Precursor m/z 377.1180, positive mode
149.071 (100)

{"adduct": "[M+H]+", "formula": "C18H18ClFN4O2", "fragments": "149.071 C8H9N2O+", "groups": "amide, lactam, benzene ring, pyrazole, aryl fluoride, aryl chloride", "smiles": "O=C(NC1CCN(c2ccc(F)c(Cl)c2)C1=O)c1cnn2c1CCCC2", "instrument": "Bruker timsTOF Pro 2", "collision_energy": "40 eV", "ccs": "193.5"}
